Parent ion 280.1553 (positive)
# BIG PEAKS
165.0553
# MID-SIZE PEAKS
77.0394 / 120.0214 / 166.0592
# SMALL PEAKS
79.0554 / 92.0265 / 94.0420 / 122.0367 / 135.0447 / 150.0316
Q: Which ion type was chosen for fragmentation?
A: [M+H]+
Q: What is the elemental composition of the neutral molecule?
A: C15H21NO4
Q: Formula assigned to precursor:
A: C15H22NO4+
Q: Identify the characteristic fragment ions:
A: 77.0394 = phenyl
Q: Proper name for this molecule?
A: 4-[(7-methoxy-1,3-dioxaindan-5-yl)methyl]-2,6-dimethylmorpholine
Q: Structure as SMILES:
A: COc1cc(CN2CC(C)OC(C)C2)cc2c1OCO2
Q: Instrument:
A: Bruker timsTOF Pro 2
Q: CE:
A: 40 eV
Q: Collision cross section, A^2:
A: 167.4
